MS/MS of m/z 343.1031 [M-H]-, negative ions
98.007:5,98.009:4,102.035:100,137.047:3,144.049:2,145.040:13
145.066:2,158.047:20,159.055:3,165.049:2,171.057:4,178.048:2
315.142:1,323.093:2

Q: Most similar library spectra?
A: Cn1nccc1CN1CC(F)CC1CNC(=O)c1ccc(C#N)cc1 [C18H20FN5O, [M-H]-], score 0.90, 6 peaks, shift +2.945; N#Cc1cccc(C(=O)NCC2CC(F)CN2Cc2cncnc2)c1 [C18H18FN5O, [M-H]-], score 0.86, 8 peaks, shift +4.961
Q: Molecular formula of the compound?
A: C17H17FN4OS
Q: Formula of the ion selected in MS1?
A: C17H16FN4OS-
Q: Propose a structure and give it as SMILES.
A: N#Cc1ccc(C(=O)NCC2CC(F)CN2Cc2nccs2)cc1
Q: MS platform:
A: Bruker timsTOF Pro 2
Q: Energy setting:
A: 40 eV
Q: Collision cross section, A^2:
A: 182.9
